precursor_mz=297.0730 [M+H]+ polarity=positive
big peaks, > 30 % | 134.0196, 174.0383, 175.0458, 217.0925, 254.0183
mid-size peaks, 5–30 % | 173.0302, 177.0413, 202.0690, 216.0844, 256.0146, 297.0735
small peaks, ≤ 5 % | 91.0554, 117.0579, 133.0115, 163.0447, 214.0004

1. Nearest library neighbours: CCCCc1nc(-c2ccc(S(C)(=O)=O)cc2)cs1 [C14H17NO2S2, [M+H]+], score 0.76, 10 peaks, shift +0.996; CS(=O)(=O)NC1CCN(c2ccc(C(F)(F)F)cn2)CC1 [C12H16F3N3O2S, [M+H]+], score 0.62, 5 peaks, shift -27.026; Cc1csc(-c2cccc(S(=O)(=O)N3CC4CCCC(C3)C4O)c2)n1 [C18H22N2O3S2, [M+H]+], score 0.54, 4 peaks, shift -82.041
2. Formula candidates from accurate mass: C13H16N2O2S2 (+1.4 ppm), C9H12F3N4O2P (+2.5 ppm), C8H16F4N2OS2 (+5.8 ppm); 59 CHNOPSFCl formulas within 10 ppm
3. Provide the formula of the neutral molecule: C13H16N2O2S2
4. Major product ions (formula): 254.0183 C10H10N2O2S2+; 217.0925 C13H15NS+; 202.0690 C12H12NS+; 175.0458 C10H9NS+; 174.0383 C10H8NS+
5. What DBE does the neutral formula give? 7
6. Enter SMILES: CC(C)Cc1nc(-c2ccc(S(N)(=O)=O)cc2)cs1
7. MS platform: Bruker timsTOF Pro 2
8. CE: 40 eV
9. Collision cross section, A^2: 173.5
